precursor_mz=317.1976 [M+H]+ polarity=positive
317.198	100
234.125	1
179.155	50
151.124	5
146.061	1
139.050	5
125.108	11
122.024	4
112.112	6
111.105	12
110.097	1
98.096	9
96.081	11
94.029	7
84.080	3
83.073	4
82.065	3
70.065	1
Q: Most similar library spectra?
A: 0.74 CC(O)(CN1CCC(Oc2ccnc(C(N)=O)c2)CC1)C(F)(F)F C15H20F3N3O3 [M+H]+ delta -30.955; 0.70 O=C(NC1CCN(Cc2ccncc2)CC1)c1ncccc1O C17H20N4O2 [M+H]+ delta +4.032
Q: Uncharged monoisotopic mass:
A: 316.1899
Q: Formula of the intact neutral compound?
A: C17H24N4O2
Q: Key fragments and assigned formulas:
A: 179.155 C11H19N2+, 125.108 C7H13N2+, 111.105 C7H13N+, 98.096 C6H12N+, 96.081 C6H10N+
Q: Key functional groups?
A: amide, tertiary amine, nitrile, pyridine, piperidine
Q: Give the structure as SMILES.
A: CC(C)(C#N)CCN1CCC(Oc2ccnc(C(N)=O)c2)CC1
Q: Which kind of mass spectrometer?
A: Bruker timsTOF Pro 2
Q: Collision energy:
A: stepped 20/40/60 eV
Q: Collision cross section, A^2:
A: 185.5
